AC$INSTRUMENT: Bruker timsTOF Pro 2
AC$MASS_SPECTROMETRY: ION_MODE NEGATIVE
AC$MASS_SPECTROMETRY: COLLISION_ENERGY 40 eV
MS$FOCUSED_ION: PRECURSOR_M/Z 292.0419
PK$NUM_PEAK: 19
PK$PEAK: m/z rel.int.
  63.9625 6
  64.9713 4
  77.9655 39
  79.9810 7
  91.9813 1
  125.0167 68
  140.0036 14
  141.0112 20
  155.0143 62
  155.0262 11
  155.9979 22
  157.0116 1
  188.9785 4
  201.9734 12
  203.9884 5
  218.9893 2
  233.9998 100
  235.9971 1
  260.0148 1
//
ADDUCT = [M-H]-
CANDIDATE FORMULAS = C11H16ClNO4S (+1.1 ppm), C10H14ClFN3O2P (-1.5 ppm), C7H15ClF2N3O3P (-5.4 ppm), C10H11N7S2 (-8.7 ppm); 56 CHNOPSFCl formulas within 10 ppm
FORMULA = C11H16ClNO4S
SMILES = COc1cc(C)c(Cl)cc1S(=O)(=O)NCC(C)O
NAME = 5-chloro-N-(2-hydroxypropyl)-2-methoxy-4-methylbenzene-1-sulfonamide
